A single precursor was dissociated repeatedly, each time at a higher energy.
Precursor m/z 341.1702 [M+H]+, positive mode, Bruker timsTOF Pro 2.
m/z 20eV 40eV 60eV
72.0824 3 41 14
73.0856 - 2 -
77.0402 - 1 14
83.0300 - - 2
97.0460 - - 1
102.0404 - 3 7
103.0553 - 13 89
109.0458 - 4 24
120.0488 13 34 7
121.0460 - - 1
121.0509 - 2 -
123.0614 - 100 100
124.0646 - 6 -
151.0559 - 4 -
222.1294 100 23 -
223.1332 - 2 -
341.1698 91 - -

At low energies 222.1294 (C13H17FNO+) dominates the spectrum; 123.0614 (C8H8F+) does so at high energies.
FRAGMENTS: 222.1294 C13H17FNO+; 123.0614 C8H8F+; 120.0488 C4H10NOS+; 109.0458 C7H6F+; 72.0824 C4H10N+
FORMULA: C17H25FN2O2S
SMILES: CC(C)(CNC(=O)CCc1cccc(F)c1)N1CCS(=O)CC1
